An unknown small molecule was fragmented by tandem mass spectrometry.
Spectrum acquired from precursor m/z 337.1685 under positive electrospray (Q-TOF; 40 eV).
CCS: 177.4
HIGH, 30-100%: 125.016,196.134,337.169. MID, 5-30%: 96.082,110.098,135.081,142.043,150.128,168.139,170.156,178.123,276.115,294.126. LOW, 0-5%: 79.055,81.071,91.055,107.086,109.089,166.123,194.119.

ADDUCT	[M+H]+
FORMULA	C18H25ClN2O2
SMILES	CN1CCC(C2OCCC2C(=O)NCc2ccccc2Cl)CC1
NAME	(2R,3S)-N-[(2-chlorophenyl)methyl]-2-(1-methylpiperidin-4-yl)oxolane-3-carboxamide
